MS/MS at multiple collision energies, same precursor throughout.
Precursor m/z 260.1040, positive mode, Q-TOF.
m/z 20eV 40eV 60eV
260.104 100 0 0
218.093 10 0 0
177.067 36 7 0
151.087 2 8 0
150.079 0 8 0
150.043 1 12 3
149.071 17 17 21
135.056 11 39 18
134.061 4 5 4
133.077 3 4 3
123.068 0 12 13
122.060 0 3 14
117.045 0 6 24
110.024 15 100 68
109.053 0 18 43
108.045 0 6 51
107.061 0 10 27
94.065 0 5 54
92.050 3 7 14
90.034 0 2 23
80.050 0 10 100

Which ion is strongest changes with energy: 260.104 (C13H14N3O3+) at the low end, 80.050 (C5H6N+) at the high end.
1. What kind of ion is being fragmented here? [M+H]+
2. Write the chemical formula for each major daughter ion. 218.093 C11H12N3O2+; 177.067 C9H9N2O2+; 150.043 C7H6N2O2+; 149.071 C8H9N2O+; 135.056 C7H7N2O+; 123.068 C7H9NO+; 122.060 C7H8NO+; 117.045 C7H5N2+
3. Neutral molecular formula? C13H13N3O3
4. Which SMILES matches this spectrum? c1(C)cc(C(=O)N2CCOc3ncc(C)cc32)no1
